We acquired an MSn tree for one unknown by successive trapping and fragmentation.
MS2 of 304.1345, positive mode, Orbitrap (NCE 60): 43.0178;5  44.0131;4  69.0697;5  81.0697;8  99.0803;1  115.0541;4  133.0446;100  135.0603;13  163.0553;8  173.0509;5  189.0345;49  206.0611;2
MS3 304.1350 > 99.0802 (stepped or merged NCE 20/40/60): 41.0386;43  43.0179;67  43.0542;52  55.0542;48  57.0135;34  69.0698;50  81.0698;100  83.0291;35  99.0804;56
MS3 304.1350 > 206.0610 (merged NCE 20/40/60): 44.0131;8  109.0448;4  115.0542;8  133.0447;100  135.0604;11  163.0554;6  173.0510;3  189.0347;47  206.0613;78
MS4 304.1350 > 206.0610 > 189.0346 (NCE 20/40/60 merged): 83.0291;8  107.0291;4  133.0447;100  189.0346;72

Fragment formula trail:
C17H19FNO3+ -(C11H8FNO2)-> C6H11O+
C17H19FNO3+ -(C6H10O)-> C11H9FNO2+ -(H3N)-> C11H6FO2+
Q: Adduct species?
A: [M+H]+
Q: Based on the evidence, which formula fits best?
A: C17H18FNO3
Q: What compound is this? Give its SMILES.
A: CC1(NC(=O)c2ccc(-c3ccc(F)cc3)o2)CCOCC1
